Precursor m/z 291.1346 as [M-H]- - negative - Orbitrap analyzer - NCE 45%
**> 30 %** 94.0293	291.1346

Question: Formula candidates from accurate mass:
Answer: C15H20N2O4 (-1.5 ppm), C16H21FN2S (+3.2 ppm), C8H17FN8O3 (+3.8 ppm), C8H20N8O2S (-3.8 ppm); 11 CHNOPSFCl formulas within 5 ppm
Question: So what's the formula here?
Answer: C15H20N2O4
Question: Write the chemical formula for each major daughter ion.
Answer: 94.0293 C5H4NO-
Question: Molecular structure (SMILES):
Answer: O=C(NC1CCOC2(CCOCC2)C1)c1cncc(O)c1
